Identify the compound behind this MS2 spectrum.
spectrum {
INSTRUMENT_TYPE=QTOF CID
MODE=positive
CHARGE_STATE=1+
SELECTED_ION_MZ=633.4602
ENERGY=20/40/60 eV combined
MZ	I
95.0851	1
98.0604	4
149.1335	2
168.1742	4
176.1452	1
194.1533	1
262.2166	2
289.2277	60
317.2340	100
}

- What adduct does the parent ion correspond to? [2M+H]+
- Top-ranked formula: C18H28N4O
- What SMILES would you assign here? O=C(C1CCc2[nH]nnc2C1)N1CCCC1CCC1CCCC1
